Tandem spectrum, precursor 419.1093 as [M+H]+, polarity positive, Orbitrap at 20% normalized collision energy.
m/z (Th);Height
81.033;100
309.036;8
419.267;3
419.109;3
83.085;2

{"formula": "C20H22N2O4S2", "fragments": "309.036 C13H13N2O3S2+, 81.033 C5H5O+", "smiles": "CS(=O)(=O)c1ccc2nc(N(Cc3ccco3)C(=O)C3CCCCC3)sc2c1"}
